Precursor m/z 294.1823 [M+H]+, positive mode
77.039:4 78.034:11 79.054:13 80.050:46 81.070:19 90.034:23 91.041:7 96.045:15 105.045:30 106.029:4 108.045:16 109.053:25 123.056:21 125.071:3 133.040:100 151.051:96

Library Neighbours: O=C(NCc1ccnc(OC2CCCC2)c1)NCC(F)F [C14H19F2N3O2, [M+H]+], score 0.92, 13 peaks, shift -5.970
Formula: C15H23N3O3
Precursor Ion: C15H24N3O3+
Fragments: 151.051 C7H7N2O2+; 133.040 C7H5N2O+; 123.056 C6H7N2O+; 109.053 C6H7NO+; 105.045 C6H5N2+; 90.034 C6H4N+; 81.070 C6H9+; 80.050 C5H6N+
Smiles: CCOc1cc(CNC(=O)NC2CCC(O)CC2)ccn1
Instrument: Bruker timsTOF Pro 2
Collision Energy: 60 eV
Ccs: 179.0
